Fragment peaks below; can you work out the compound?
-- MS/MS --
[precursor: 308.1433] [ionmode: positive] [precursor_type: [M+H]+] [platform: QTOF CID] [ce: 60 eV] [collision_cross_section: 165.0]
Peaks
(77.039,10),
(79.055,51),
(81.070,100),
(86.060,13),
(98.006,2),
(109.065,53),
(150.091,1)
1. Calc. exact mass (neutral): 307.1354
2. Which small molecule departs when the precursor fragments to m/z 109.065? C8H13N3OS
3. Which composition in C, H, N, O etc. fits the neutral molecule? C15H21N3O2S
4. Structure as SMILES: O=C(NCc1nccs1)C1CCCCC1N1CCCC1=O
5. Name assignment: rac-(1R,2S)-2-(2-oxopyrrolidin-1-yl)-N-[(1,3-thiazol-2-yl)methyl]cyclohexane-1-carboxamide
